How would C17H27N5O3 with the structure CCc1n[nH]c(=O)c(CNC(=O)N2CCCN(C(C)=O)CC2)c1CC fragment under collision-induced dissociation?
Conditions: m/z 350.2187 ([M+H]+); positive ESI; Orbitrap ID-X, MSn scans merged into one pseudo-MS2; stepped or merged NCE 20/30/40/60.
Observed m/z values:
- LARGE: 143.1178 [C7H15N2O+] 100.0755 [C5H10NO+] 165.1022 [C9H13N2O+] 208.1081 [C10H14N3O2+] 137.1072 [C8H13N2+]
- MEDIUM: 58.0650 [C3H8N+] 101.1072 [C5H13N2+] 183.1128 [C9H15N2O2+] 67.0541 [C5H7+] 109.0759 [C6H9N2+] 350.2188 [C17H28N5O3+] 44.0495 [C2H6N+]
